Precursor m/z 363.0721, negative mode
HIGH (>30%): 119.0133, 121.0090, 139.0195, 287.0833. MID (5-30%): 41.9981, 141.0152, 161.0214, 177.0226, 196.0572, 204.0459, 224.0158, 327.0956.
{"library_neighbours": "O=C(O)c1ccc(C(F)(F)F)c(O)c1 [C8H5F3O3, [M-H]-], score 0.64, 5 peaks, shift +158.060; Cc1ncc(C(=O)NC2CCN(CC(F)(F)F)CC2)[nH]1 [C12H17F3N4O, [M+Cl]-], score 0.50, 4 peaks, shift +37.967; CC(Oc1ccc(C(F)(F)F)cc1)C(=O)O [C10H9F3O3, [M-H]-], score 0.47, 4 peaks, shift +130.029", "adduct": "[M+Cl]-", "formula": "C15H15F3N2O3", "diagnostic_ions": "41.9981 = cyanate", "smiles": "O=C(c1cc(O)ccc1C(F)(F)F)N1CCN(C2CC2)C(=O)C1", "instrument": "Orbitrap ID-X", "collision_energy": "NCE 60%"}
